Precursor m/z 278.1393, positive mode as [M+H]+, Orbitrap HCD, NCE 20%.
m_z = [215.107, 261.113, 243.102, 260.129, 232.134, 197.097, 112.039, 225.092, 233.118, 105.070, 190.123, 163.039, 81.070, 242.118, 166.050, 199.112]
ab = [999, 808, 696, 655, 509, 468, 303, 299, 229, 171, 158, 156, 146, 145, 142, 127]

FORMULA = C15H19NO4
FRAGMENTS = 261.113 C15H17O4+; 243.102 C15H15O3+; 215.107 C14H15O2+
GROUPS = lactone, amide, ketone
SMILES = CC(=CC(=O)CC12C(=O)OC3(C)CCC1CC32)C(N)=O
NAME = Pinthunamide
